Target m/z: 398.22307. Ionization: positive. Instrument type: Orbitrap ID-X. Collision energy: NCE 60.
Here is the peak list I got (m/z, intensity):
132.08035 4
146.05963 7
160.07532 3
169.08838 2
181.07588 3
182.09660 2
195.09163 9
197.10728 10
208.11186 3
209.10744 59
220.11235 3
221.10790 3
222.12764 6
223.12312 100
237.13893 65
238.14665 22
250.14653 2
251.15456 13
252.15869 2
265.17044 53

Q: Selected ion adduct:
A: [M+H]+
Q: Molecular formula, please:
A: C26H27N3O
Q: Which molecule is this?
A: STAT5-IN-2
Q: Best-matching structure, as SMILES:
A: CC1(C)CCN(CCOc2ccc3[nH]ccc3c2)c2ccc(-c3cccnc3)cc21
